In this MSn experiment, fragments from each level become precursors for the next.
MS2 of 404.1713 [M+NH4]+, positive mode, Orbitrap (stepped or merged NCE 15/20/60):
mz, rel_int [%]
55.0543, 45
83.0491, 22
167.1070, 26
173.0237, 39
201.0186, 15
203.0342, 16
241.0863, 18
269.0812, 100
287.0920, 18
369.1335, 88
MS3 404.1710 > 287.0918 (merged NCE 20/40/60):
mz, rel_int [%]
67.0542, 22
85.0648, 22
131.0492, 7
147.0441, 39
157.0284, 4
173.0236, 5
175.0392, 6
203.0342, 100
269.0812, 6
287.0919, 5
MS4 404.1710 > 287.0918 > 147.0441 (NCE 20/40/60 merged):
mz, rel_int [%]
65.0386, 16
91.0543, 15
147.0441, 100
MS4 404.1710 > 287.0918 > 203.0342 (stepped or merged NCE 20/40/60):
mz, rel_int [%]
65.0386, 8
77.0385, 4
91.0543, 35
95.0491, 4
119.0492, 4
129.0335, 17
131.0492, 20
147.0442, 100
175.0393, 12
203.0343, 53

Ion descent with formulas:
C21H26NO7+ -(C5H11NO2)-> C16H15O5+ -(C7H8O3)-> C9H7O2+
C21H26NO7+ -(C5H11NO2)-> C16H15O5+ -(C5H8O)-> C11H7O4+
{"formula": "C21H22O7", "class": "Furanocoumarins", "name": "Tomasin", "smiles": "CC=C(C)C(=O)OC(COc1c2occc2cc2ccc(=O)oc12)C(C)(C)O"}
